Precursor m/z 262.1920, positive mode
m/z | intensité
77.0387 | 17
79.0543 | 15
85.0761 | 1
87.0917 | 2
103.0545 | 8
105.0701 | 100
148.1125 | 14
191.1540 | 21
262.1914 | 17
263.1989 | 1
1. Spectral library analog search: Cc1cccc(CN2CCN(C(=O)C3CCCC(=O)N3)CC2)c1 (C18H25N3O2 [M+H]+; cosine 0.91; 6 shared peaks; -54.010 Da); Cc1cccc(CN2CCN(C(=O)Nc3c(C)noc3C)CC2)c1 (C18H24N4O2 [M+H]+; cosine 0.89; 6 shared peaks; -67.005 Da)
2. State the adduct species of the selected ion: [M+H]+
3. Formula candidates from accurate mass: C15H23N3O (+2.3 ppm), C13H28NO2P (-4.0 ppm), C14H28ClNO (-4.7 ppm), C8H20FN9 (+8.2 ppm); 5 CHNOPSFCl formulas within 10 ppm
4. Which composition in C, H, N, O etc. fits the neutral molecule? C15H23N3O
5. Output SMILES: c1cccc(C)c1CN1CCN(C(=O)C(C)N)CC1
6. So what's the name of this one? (2S)-2-amino-1-{4-[(2-methylphenyl)methyl]piperazin-1-yl}propan-1-one
7. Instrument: Bruker timsTOF Pro 2
8. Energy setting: 20/40/60 eV combined
9. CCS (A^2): 163.6
